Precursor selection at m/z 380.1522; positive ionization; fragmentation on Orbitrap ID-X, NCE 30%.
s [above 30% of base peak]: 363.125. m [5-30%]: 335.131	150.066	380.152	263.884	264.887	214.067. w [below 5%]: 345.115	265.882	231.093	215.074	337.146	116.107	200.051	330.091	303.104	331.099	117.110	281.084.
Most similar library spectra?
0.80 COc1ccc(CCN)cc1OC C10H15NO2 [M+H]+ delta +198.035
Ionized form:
[M+H]+
Which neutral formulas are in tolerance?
C20H18FN5O2 (+1.2 ppm), C10H27FN5O5PS (-1.4 ppm), C12H28ClF2N5S2 (+1.7 ppm); 48 CHNOPSFCl formulas within 5 ppm
Deduce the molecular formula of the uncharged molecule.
C20H18FN5O2
What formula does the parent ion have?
C20H19FN5O2+
Product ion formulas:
363.125 C20H16FN4O2+, 335.131 C19H16FN4O+, 150.066 C7H8N3O+
Ontology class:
Organoheterocyclic compounds > Pyridines and derivatives > Phenylpyridines
functional_groups:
lactam, methoxy, benzene ring, pyridine, pyrimidine, aryl fluoride
2D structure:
COc1cccc(-c2cc(F)ccc2C2Cc3nc(N)nc(C)c3C(=O)N2)n1
Name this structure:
NVP-HSP990
